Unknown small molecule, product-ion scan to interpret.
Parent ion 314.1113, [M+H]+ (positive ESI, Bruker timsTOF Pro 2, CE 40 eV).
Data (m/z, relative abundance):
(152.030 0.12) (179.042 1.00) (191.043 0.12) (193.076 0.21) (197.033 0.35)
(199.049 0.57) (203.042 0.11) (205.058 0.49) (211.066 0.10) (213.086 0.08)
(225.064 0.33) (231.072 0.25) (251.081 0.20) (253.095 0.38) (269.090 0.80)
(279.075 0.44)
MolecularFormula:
C14H14F3N3O2
SMILES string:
N#Cc1cc(N2CCCC(O)(C(N)=O)C2)ccc1C(F)(F)F
